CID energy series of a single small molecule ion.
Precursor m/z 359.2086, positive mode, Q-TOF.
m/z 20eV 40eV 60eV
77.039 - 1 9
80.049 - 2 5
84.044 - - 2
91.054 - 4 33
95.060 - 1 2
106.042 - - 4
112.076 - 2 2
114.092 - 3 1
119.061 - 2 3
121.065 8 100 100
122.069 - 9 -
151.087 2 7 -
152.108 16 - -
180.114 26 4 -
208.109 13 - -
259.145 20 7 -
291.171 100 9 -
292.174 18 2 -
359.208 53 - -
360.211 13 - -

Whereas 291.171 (C16H23N2O3+) is the most intense fragment under gentle conditions, 121.065 (C8H9O+) prevails under harsh ones.
ADDUCT: [M+H]+
FRAGMENTS: 291.171 C16H23N2O3+, 259.145 C15H19N2O2+, 208.109 C10H14N3O2+, 180.114 C9H14N3O+, 152.108 C9H14NO+, 121.065 C8H9O+, 91.054 C7H7+
FORMULA: C19H26N4O3
SMILES: COc1cccc(CN(C)C(=O)CN2CC(OC)CC2c2ncc[nH]2)c1
